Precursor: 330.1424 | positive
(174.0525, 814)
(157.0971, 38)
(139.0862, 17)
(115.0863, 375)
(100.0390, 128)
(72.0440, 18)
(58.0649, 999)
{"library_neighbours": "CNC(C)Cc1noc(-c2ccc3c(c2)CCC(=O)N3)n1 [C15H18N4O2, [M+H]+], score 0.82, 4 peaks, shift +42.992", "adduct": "[M+H]+", "candidate_formulas": "C15H18F3N3O2 (0.0 ppm), C14H29Cl2NOS (+1.3 ppm), C16H22F2NO2P (-1.5 ppm), C13H23N5OS2 (+2.2 ppm), C11H28N3O2PS2 (-2.8 ppm); 27 CHNOPSFCl formulas within 5 ppm", "formula": "C15H18F3N3O2", "rdbe": "7", "smiles": "NC(CC(=O)NCC(=O)NC1CC1)Cc1cc(F)c(F)cc1F", "instrument": "Orbitrap ID-X", "collision_energy": "NCE 30"}
